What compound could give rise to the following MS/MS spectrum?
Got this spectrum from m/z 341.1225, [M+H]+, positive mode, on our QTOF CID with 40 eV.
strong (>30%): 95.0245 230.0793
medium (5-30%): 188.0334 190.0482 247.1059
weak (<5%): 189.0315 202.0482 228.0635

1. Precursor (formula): C15H16F3N4O2+
2. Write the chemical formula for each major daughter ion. 247.1059 C11H14F3N2O+, 230.0793 C11H11F3NO+, 190.0482 C8H7F3NO+, 188.0334 C8H5F3NO+, 95.0245 C4H3N2O+
3. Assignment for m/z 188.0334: C8H5F3NO+
4. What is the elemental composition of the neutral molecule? C15H15F3N4O2
5. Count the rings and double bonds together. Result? 9
6. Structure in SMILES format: N1(c2cccc(OC(F)(F)F)c2)CCC(NC(=O)c2cn[nH]c2)C1
